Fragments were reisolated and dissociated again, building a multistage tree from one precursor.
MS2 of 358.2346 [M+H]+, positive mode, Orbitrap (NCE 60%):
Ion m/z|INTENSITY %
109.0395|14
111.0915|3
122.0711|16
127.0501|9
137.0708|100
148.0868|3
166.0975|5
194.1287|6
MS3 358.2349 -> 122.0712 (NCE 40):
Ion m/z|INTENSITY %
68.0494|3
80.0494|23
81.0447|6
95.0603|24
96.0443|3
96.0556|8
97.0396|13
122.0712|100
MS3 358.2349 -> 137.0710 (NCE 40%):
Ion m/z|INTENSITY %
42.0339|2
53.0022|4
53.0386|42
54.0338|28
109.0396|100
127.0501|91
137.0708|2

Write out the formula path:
C18H28N7O+ -(C12H20N4O)-> C6H8N3+
C18H28N7O+ -(C11H19N5)-> C7H9N2O+
{"formula": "C18H27N7O", "smiles": "CCn1nc(C)cc1C(=O)NCCCN1CCN(c2ncccn2)CC1"}
